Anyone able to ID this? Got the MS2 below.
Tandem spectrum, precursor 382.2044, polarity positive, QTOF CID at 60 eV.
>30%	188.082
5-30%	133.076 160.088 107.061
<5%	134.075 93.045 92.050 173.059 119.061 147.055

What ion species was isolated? [M+H]+
MolecularFormula: C21H24FN5O
Library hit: N-[1-(3-fluorophenyl)piperidin-4-yl]-2,5,7-trimethylpyrazolo[1,5-a]pyrimidine-3-carboxamide
SMILES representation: Cc1cc(C)n2nc(C)c(C(=O)NC3CCN(c4cccc(F)c4)CC3)c2n1
